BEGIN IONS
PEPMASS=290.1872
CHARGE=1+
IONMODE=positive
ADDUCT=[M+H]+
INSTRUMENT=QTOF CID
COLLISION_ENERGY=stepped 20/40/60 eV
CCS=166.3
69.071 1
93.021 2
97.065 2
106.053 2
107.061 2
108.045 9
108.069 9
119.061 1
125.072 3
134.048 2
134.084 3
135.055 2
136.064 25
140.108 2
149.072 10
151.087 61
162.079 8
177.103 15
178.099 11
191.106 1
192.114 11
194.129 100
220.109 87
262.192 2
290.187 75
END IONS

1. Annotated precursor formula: C16H24N3O2+
2. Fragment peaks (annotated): 220.109 C11H14N3O2+; 194.129 C10H16N3O+; 192.114 C10H14N3O+; 178.099 C9H12N3O+; 177.103 C10H13N2O+; 151.087 C8H11N2O+; 149.072 C8H9N2O+; 136.064 C7H8N2O+
3. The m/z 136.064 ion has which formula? C7H8N2O+
4. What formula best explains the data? C16H23N3O2
5. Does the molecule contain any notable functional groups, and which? amide, methoxy, aniline nitrogen, pyridine, piperazine
6. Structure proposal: CC(C(=O)N1CCN(c2ccc(OC)cn2)CC1)C1CC1
